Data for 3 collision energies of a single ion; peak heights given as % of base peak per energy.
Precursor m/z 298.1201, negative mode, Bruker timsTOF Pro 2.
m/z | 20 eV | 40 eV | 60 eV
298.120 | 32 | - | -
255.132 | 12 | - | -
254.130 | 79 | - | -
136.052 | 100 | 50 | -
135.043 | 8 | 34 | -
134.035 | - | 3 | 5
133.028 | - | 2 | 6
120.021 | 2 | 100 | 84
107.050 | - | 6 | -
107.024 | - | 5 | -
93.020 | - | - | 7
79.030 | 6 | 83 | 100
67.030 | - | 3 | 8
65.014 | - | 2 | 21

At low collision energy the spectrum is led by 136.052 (C6H6N3O-); at high energy, 79.030 (C4H3N2-) takes over.
What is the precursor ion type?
[M-H]-
Which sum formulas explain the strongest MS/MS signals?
254.130 C15H16N3O-, 136.052 C6H6N3O-, 120.021 C5H2N3O-, 79.030 C4H3N2-
Which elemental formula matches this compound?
C16H17N3O3
Proposed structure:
c1(C(=O)O)cnc(C(=O)N(C)Cc2cc(C)ccc2C)cn1
